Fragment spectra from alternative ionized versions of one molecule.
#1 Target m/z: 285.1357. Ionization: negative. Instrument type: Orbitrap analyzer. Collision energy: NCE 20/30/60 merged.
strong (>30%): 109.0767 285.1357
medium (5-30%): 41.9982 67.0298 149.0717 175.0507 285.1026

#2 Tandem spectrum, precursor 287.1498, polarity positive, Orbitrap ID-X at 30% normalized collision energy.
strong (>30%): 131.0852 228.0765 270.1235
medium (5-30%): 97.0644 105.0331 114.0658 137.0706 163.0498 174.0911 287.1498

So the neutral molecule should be 286.1430 from 285.1357 as [M-H]-, 286.1425 from 287.1498 as [M+H]+.
- Chemical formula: C15H18N4O2
- Annotate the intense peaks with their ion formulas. from the [M+H]+ precursor, 270.1235 C15H16N3O2+; 228.0765 C12H10N3O2+; 163.0498 C8H7N2O2+; 137.0706 C7H9N2O+; 105.0331 C7H5O+
- Proposed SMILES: c1(C)ccc(C(N)=O)cc1NC(=O)c1cnn(C(C)C)c1
